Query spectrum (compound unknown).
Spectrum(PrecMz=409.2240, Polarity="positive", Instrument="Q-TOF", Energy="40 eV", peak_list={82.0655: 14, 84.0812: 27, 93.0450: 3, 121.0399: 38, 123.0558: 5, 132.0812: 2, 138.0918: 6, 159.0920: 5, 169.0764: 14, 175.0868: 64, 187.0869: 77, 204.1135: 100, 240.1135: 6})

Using [M+H]+, the arithmetic 409.2240 - 1.0073 gives 408.2167 Da for M.
Note: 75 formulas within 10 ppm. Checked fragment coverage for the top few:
C16H28N10OS -0.3 ppm, 100%
C20H29FN4O4 -1.4 ppm, 98%
C23H28N4O3 +1.4 ppm, 100%
C18H29ClN8O +3.5 ppm, 98%
C17H29N8O2P +4.0 ppm, 100%
Parsimony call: C23H28N4O3 (+1.4 ppm, RDBE 12) beats C16H28N10OS, which covers the fragments equally but needs more heteroatom kinds.
Key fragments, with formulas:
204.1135 C11H14N3O+, loss of C12H15NO2
187.0869 C11H11N2O+, loss of C12H18N2O2
175.0868 C10H11N2O+, loss of C13H18N2O2
169.0764 C11H9N2+, loss of C12H20N2O3
121.0399 C6H5N2O+, loss of C17H24N2O2
84.0812 C5H10N+, loss of C18H19N3O3; tetrahydropyridinium (piperidine type)
82.0655 C5H8N+, loss of C18H21N3O3
Record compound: 1-(4-{[3-(2,3-dihydro-1H-indole-1-carbonyl)pyridin-2-yl]amino}piperidin-1-yl)-3-methoxypropan-1-one [C23H28N4O3] COCCC(=O)N1CCC(Nc2ncccc2C(=O)N2CCc3ccccc32)CC1
